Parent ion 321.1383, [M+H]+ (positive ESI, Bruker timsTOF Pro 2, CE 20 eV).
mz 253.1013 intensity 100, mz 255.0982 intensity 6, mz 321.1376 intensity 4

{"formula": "C15H20N4O2S", "smiles": "COCc1nc(C(=O)N2CCCCC2Cn2cccn2)cs1"}
